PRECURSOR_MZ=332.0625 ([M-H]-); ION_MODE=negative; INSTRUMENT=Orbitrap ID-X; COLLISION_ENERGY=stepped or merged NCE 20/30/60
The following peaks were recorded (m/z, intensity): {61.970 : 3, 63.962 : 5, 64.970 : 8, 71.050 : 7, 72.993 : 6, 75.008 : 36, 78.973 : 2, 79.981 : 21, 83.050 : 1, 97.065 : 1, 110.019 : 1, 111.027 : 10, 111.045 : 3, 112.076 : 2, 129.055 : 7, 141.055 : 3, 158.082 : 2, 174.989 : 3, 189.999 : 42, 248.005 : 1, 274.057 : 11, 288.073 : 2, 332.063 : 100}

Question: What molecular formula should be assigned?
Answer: C13H19NO5S2
Question: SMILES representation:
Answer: Cc1cc(S(=O)(=O)N2CCC(OCC(=O)O)CC2)c(C)s1
